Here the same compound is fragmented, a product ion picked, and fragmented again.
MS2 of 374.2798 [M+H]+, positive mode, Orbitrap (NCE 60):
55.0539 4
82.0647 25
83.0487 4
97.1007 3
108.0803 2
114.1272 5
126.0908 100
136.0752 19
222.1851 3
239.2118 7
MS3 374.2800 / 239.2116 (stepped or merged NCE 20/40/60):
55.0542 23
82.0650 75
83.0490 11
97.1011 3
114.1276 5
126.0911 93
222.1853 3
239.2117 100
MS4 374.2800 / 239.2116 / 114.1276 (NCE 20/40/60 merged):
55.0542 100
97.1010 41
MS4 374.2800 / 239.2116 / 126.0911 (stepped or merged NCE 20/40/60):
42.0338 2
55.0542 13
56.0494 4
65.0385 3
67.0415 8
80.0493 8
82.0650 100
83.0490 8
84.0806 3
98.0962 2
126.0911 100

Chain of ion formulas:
C22H36N3O2+, minus C8H9NO gives C14H27N2O+, minus C7H11NO gives C7H16N+
C22H36N3O2+, minus C8H9NO gives C14H27N2O+, minus C7H15N gives C7H12NO+
formula: C22H35N3O2
smiles: Cc1[nH]c(C(=O)N2CCC(CC(=O)NC3CCCCCC3)CC2)c(C)c1C
